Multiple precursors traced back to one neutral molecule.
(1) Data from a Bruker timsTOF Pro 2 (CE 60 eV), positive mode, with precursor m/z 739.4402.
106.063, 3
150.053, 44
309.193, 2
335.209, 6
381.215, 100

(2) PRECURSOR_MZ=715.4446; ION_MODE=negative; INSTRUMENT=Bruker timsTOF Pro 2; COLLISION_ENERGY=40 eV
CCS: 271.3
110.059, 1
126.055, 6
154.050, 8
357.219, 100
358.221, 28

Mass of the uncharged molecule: 358.2255 from 739.4402 as [2M+Na]+; 358.2259 from 715.4446 as [2M-H]-.
{"formula": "C21H30N2O3", "fragments": "from the [2M+Na]+ precursor, 381.215 C21H30N2NaO3+, 335.209 C20H28N2NaO+, 150.053 C6H9NNaO2+", "name": "1-(2-{4-[2-(4-methylphenyl)ethyl]piperidin-1-yl}-2-oxoethyl)pyrrolidine-2-carboxylic acid", "smiles": "Cc1ccc(CCC2CCN(C(=O)CN3CCCC3C(=O)O)CC2)cc1"}
